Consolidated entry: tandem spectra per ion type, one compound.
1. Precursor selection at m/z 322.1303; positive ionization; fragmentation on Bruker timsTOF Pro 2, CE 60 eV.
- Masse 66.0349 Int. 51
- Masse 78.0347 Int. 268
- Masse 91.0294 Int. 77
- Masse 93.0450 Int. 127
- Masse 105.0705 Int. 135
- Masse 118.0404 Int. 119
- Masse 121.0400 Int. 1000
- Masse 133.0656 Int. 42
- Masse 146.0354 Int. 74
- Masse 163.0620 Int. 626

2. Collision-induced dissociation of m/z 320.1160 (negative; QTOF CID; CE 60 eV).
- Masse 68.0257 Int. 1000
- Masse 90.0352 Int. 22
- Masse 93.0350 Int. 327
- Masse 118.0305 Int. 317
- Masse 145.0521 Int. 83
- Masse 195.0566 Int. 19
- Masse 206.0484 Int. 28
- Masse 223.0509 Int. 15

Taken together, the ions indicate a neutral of 321.1230 from 322.1303 as [M+H]+, 321.1233 from 320.1160 as [M-H]-.
1. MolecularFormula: C17H15N5O2
2. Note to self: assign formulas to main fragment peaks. from the [M+H]+ precursor, 121.0400 C6H5N2O+; 105.0705 C8H9+; 93.0450 C5H5N2+; 91.0294 C5H3N2+; 78.0347 C5H4N+
3. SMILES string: O=C(NC1CCOc2ccccc21)c1ccnc(-n2cncn2)c1
